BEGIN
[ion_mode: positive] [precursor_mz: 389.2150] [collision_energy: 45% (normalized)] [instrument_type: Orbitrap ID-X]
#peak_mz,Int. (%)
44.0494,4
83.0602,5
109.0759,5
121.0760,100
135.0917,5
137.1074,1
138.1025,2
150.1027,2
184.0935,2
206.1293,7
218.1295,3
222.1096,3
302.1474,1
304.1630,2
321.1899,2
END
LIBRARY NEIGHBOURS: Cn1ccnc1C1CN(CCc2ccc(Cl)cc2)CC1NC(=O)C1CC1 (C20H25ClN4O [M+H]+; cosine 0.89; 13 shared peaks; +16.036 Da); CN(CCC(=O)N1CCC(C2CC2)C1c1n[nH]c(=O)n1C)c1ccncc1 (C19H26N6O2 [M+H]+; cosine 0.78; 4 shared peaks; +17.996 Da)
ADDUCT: [M+H]+
NEUTRAL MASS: 388.2075
FORMULA: C21H26F2N4O
FRAGMENTS: 222.1096 C13H14F2N+, 206.1293 C11H16N3O+, 135.0917 C8H11N2+, 121.0760 C7H9N2+, 109.0759 C6H9N2+, 83.0602 C4H7N2+, 44.0494 C2H6N+
RDBE: 10
SMILES: Cn1ccnc1C1CN(CCCc2c(F)cccc2F)CC1NC(=O)C1CC1
